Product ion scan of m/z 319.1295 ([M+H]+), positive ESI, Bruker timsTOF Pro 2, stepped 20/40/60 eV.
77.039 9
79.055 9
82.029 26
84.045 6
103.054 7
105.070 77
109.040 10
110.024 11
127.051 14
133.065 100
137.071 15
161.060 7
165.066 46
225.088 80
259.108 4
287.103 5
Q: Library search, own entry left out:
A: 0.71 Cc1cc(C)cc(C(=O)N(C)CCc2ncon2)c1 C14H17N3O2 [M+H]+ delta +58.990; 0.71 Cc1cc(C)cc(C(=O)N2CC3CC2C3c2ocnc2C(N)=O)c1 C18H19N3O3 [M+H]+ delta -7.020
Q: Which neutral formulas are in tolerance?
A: C16H18N2O5 (+2.0 ppm), C14H20F2N2O2S (+2.7 ppm), C14H23FN2OS2 (-4.3 ppm), C11H18F4N2O4 (+6.1 ppm), C11H24FO7P (-6.7 ppm); 56 CHNOPSFCl formulas within 10 ppm
Q: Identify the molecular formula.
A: C16H18N2O5
Q: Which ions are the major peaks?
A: 225.088 C10H13N2O4+; 165.066 C8H9N2O2+; 133.065 C9H9O+; 105.070 C8H9+; 82.029 C4H4NO+
Q: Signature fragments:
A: 77.039 = phenyl
Q: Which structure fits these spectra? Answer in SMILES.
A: COC(=O)C(C)(COc1ccccc1)NC(=O)c1cc(C)no1
Q: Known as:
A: methyl 2-methyl-2-[(3-methyl-1,2-oxazol-5-yl)formamido]-3-phenoxypropanoate
